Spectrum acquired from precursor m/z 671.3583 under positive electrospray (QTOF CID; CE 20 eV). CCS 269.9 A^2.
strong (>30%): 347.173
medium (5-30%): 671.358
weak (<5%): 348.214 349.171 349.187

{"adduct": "[2M+Na]+", "neutral_mass": "324.1838", "formula": "C20H24N2O2"}
